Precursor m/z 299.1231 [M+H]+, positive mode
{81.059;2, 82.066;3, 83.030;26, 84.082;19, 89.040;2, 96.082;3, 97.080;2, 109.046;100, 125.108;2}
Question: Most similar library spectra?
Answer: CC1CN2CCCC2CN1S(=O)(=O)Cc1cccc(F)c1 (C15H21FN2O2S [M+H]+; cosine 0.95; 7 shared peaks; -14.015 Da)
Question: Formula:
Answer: C14H19FN2O2S
Question: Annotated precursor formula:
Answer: C14H20FN2O2S+
Question: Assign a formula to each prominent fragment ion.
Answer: 109.046 C7H6F+, 96.082 C6H10N+, 84.082 C5H10N+
Question: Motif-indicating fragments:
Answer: 109.046 = fluorobenzyl
Question: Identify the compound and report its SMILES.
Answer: O=S(=O)(Cc1cccc(F)c1)N1CCN2CCCC2C1
Question: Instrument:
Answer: Bruker timsTOF Pro 2
Question: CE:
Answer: 60 eV
Question: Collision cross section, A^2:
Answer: 165.6
